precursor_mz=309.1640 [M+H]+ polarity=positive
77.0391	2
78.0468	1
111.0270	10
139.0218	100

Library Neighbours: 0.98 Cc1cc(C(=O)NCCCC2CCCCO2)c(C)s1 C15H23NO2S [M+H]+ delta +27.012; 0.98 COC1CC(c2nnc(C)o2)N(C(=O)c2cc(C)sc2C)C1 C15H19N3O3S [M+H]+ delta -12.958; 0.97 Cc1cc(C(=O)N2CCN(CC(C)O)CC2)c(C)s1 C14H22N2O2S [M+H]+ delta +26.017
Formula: C16H24N2O2S
Fragments: 139.0218 C7H7OS+, 111.0270 C6H7S+
Smiles: Cc1cc(C(=O)N2CCN(C3CCCC3O)CC2)c(C)s1
Instrument: Bruker timsTOF Pro 2
Collision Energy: 40 eV
Ccs: 178.8
